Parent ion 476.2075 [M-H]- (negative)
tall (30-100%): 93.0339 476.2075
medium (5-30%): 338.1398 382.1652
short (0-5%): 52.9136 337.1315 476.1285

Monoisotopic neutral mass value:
477.2151
Formula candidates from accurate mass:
C28H31NO6 (-0.8 ppm), C18H37FNO10P (+1.8 ppm), C18H33Cl2N9O2 (+2.8 ppm), C21H29ClFN9O (-4.2 ppm); 95 CHNOPSFCl formulas within 5 ppm
Anyone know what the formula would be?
C28H31NO6
Calculated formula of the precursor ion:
C28H30NO6-
Structural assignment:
COc1ccc(C2C(C(=O)OCCOc3ccccc3)=C(C)NC3=C2C(=O)CC(C)(C)C3)cc1O
Instrument:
Orbitrap ID-X
CE:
NCE 20%
